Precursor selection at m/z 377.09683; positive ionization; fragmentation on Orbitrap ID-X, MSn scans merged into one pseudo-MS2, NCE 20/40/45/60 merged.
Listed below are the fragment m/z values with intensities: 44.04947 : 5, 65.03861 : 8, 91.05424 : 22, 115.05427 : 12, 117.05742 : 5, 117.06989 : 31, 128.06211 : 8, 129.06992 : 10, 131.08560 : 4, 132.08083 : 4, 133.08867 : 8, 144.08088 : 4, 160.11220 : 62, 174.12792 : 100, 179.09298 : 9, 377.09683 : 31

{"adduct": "[M+H]+", "formula": "C17H21BrN4O", "class": "Organoheterocyclic compounds > Piperidines > Phenylpiperidines", "smiles": "CN1CC(Nc2cnn(C)c(=O)c2Br)CC(c2ccccc2)C1"}
